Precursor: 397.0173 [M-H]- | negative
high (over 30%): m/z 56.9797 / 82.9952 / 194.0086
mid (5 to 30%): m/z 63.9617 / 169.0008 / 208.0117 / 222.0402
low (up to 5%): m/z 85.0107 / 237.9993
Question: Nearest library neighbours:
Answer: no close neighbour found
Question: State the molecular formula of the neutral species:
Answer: C16H18N2O2S4
Question: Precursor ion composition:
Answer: C16H17N2O2S4-
Question: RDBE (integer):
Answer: 9
Question: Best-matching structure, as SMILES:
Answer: CCc1csc(-c2ccc(S(=O)(=O)NC(CC)c3cccs3)s2)n1
Question: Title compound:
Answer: 5-(4-ETHYL-1,3-THIAZOL-2-YL)-N-[1-(THIOPHEN-2-YL)PROPYL]THIOPHENE-2-SULFONAMIDE
Question: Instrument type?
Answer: Orbitrap ID-X
Question: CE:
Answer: 60% (normalized)
